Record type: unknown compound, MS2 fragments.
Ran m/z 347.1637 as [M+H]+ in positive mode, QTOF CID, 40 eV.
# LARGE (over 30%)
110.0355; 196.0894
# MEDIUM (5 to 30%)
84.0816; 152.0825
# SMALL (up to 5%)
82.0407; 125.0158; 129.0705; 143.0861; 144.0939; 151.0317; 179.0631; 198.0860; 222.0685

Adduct [M+H]+ -> M = 347.1637 - 1.0073 = 346.1564 Da
Tolerance 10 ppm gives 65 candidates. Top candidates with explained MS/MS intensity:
C13H20F2N6O3 -0.2 ppm, 100%
C18H23ClN4O +1.1 ppm, 99%
C16H19FN6O2 +3.1 ppm, 100%
C11H20ClFN10 +5.6 ppm, 100%
On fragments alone C18H23ClN4O and C13H20F2N6O3 are a draw. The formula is C18H23ClN4O (+1.1 ppm, RDBE 9).
Interpretation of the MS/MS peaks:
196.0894 C11H15ClN+, loss of C7H9N3O
152.0825 C7H10N3O+, loss of C11H14ClN
125.0158 C7H6Cl+, loss of C11H18N4O; chlorobenzyl
110.0355 C4H4N3O+, loss of C14H20ClN
84.0816 C5H10N+, loss of C13H14ClN3O; tetrahydropyridinium (piperidine type)
Pieces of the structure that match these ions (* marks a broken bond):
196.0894 *N1CCC(c2cccc(Cl)c2)CC1
152.0825 *C(=O)Nc1ccn(C(C)C)n1
125.0158 *C(*)c1cccc(Cl)c1
110.0355 *C(=O)Nc1ccn(*)n1
Annotated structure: 4-(3-chlorophenyl)-N-[1-(propan-2-yl)-1H-pyrazol-3-yl]piperidine-1-carboxamide (C18H23ClN4O), CC(C)n1ccc(NC(=O)N2CCC(c3cccc(Cl)c3)CC2)n1
